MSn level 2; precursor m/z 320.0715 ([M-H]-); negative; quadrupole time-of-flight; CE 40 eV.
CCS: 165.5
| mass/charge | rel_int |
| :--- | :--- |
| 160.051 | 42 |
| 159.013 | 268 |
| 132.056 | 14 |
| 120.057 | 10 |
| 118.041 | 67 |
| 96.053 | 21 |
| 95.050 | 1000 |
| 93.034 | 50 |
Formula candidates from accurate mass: C14H15N3O4S (+1.4 ppm), C6H15Cl2F2N9 (-2.4 ppm), C13H20ClNO4S (-4.3 ppm), C16H16ClNO4 (+6.2 ppm), C10H17ClN5O3P (+9.4 ppm); 71 CHNOPSFCl formulas within 10 ppm. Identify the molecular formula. C14H15N3O4S. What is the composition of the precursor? C14H14N3O4S-. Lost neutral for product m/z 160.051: C6H8O3S. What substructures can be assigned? lactam; sulfonamide; pyridine; furan. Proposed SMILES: Cc1cc(S(=O)(=O)N2CCC(=O)Nc3cccnc32)c(C)o1.
